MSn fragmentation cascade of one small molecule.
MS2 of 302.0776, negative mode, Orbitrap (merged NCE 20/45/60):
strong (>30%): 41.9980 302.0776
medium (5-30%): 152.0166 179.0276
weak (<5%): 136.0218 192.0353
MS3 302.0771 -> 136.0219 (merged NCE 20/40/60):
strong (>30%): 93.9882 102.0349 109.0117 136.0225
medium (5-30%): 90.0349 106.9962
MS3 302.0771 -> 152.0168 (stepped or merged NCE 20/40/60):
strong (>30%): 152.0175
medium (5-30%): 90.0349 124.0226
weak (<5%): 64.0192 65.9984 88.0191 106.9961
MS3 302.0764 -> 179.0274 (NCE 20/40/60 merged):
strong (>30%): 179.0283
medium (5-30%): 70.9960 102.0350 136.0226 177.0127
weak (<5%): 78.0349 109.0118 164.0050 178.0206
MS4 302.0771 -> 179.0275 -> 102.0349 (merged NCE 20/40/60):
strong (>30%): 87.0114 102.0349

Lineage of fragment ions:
C15H13FN3OS- -(C7H6FN)-> C8H7N2OS- -(CH3NOS)-> C7H4N-
{"adduct": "[M-H]-", "formula": "C15H14FN3OS", "smiles": "Cc1sc2nc(CNc3ccc(F)cc3)[nH]c(=O)c2c1C"}
